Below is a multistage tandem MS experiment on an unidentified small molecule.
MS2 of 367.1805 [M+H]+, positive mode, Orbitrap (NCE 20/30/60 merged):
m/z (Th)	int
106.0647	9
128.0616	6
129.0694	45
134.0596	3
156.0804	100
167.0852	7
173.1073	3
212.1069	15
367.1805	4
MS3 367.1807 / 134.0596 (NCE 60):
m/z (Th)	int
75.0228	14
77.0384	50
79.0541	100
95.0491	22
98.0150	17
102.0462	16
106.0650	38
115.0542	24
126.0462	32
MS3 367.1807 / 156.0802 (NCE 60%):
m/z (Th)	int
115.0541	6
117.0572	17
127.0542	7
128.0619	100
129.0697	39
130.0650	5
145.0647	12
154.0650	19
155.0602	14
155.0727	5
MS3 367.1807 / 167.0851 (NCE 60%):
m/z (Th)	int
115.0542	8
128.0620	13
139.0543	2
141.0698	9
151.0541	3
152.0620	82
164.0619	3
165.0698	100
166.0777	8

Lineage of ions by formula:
C25H23N2O+, minus C17H15N gives C8H8NO+
C25H23N2O+, minus C14H13NO gives C11H10N+
C25H23N2O+, minus C12H12N2O gives C13H11+
1. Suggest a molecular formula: C25H22N2O
2. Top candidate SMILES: O=C(C(c1ccccc1)c1ccccc1)N1CCc2[nH]c3ccccc3c2C1
